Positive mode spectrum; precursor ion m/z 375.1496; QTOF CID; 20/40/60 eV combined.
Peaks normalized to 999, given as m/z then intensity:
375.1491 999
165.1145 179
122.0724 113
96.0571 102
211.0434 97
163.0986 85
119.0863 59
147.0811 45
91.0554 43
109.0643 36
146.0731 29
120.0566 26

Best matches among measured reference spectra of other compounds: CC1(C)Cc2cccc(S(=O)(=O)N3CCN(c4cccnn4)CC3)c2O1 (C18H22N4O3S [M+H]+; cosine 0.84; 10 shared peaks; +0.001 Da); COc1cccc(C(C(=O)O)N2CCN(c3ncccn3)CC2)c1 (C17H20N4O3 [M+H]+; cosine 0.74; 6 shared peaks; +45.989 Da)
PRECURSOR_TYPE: [M+H]+
Suggest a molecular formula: C18H22N4O3S
Anything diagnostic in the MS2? 91.0554 = benzyl/tropylium
Write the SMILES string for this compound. CC1(C)Cc2cccc(S(=O)(=O)N3CCN(c4cnccn4)CC3)c2O1
